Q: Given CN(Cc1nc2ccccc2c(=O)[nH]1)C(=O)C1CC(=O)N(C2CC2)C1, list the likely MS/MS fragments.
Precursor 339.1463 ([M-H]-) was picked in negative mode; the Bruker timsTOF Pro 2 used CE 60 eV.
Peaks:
(116.038,69) <C7H4N2->
(144.033,67) <C8H4N2O->
(145.041,1000) <C8H5N2O->
(158.048,702) <C9H6N2O->
(159.056,268) <C9H7N2O->
(186.068,91) <C10H8N3O->
(188.083,719) <C10H10N3O->
(189.093,27)
Collision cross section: 182.4
